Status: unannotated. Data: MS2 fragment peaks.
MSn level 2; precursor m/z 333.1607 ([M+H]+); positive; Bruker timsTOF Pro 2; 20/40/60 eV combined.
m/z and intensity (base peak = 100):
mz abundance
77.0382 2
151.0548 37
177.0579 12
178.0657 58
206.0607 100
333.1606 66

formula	C21H20N2O2
smiles	N#Cc1ccccc1-c1ccccc1C(=O)N1C2CCC1CC(O)C2
name	2'-{3-hydroxy-8-azabicyclo[3.2.1]octane-8-carbonyl}-[1,1'-biphenyl]-2-carbonitrile
